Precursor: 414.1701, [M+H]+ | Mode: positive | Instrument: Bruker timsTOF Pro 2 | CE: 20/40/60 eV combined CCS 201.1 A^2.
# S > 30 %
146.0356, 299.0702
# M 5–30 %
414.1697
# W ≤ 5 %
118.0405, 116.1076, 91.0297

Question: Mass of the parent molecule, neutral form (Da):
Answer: 413.1619
Question: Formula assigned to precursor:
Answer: C21H25ClN5O2+
Question: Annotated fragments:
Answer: 299.0702 C15H12ClN4O+; 146.0356 C7H4N3O+; 118.0405 C6H4N3+; 116.1076 C6H14NO+
Question: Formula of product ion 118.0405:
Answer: C6H4N3+
Question: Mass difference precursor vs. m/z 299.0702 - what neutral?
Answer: C6H13NO
Question: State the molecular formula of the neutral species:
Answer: C21H24ClN5O2
Question: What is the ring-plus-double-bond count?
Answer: 12
Question: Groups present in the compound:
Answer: amide; tertiary amine; benzene ring; morpholine; pyrazole; aryl chloride
Question: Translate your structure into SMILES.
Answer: CC1(C)CN(C(CNC(=O)c2cnn3ccncc23)c2ccc(Cl)cc2)CCO1
Question: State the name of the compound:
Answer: N-[2-(4-chlorophenyl)-2-(2,2-dimethylmorpholin-4-yl)ethyl]pyrazolo[1,5-a]pyrazine-3-carboxamide
